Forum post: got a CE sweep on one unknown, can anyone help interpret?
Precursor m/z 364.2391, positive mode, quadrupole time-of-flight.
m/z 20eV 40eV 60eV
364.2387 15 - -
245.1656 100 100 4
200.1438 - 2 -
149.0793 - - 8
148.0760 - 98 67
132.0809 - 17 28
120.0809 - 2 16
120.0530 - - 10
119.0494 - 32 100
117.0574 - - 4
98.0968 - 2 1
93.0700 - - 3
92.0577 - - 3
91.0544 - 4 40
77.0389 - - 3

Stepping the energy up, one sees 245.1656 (C15H21N2O+) lose its lead to 119.0494 (C8H7O+).
Identify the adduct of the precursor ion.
[M+H]+
What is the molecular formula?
C23H29N3O
Elucidated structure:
CNC(=O)c1cccc(CN2CCC(CN3CCc4ccccc43)CC2)c1
